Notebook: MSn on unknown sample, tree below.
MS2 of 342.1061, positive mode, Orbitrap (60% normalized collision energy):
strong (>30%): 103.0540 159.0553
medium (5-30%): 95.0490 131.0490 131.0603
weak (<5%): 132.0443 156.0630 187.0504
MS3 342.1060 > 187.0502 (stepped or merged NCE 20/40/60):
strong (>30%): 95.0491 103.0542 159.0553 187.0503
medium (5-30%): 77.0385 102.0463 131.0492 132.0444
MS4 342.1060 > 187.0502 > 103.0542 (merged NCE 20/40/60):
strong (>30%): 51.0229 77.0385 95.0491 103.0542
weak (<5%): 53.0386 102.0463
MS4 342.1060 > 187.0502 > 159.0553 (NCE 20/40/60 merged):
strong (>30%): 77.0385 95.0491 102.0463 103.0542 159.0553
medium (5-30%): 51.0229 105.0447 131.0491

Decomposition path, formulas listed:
C15H15F3N3O3+ -(C5H8F3NO)-> C10H7N2O2+ -(CO)-> C9H7N2O+
Question: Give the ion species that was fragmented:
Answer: [M+H]+
Question: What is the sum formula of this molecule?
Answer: C15H14F3N3O3
Question: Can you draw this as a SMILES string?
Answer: O=C(Cc1n[nH]c(=O)c2ccccc12)N1CCOC(C(F)(F)F)C1
